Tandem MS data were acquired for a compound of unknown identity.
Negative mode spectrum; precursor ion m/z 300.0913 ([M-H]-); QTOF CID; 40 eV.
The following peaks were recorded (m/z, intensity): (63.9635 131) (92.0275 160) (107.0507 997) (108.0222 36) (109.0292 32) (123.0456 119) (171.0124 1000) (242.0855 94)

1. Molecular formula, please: C13H19NO5S
2. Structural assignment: c1(S(=O)(=O)N(CC(=O)O)CC(C)C)cccc(OC)c1
